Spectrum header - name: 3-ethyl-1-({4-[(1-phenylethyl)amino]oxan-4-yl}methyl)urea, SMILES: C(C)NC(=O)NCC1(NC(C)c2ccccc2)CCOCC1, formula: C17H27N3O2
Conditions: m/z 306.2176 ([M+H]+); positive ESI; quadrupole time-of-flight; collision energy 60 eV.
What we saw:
S above 30% of base peak: 77.039, 79.055, 103.055, 105.071
M 5-30%: 80.050, 81.058, 96.082, 97.066
W below 5%: 67.055, 68.050, 69.071, 84.082, 94.066, 114.092
CCS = 175.3
